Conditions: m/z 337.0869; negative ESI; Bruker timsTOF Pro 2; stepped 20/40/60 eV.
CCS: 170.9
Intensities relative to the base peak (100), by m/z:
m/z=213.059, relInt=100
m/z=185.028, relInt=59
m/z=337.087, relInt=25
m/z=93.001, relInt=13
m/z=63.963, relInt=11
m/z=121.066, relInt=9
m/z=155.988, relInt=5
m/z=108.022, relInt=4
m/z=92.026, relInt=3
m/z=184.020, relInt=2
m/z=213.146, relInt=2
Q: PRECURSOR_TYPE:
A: [M-H]-
Q: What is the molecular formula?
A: C15H18N2O5S
Q: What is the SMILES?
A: CCOc1ccc(S(=O)(=O)C(C)C(=O)Nc2cc(C)no2)cc1
